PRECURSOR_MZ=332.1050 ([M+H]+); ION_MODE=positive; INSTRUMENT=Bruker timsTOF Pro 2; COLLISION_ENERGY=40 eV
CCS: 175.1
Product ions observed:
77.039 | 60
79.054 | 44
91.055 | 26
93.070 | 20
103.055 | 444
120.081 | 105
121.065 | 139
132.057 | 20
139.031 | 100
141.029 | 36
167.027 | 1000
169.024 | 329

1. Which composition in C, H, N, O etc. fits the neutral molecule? C18H18ClNO3
2. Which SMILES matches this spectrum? O=C(Cc1cc(Cl)cc2c1OCC2)NC(CO)c1ccccc1
